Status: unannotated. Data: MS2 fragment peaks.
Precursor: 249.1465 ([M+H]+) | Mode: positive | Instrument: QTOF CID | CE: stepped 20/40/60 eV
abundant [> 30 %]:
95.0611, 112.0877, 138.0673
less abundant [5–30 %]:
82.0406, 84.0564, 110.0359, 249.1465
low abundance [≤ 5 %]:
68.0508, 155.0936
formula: C11H16N6O
groups: urea, pyrazole
name: 3-(1-ethyl-1H-pyrazol-3-yl)-1-[2-(1H-pyrazol-4-yl)ethyl]urea
smiles: CCn1ccc(NC(=O)NCCc2cn[nH]c2)n1
